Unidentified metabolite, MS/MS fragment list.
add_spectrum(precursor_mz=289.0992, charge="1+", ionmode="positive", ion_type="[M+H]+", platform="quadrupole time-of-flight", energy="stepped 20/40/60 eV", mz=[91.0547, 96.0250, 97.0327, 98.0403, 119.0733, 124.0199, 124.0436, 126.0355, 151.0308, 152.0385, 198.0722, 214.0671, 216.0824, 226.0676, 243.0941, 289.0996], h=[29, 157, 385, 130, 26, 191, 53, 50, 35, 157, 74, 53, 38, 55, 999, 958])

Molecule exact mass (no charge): 288.0910. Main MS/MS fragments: 243.0941 C14H12FN2O+, 152.0385 C7H5FN2O+, 124.0199 C6H3FNO+, 97.0327 C5H4FN+, 96.0250 C5H3FN+. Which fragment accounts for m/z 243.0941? C14H12FN2O+. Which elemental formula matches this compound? C15H13FN2O3. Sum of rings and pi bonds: 10. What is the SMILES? O=C(NC(Cc1ccccc1)C(=O)O)c1cncc(F)c1.
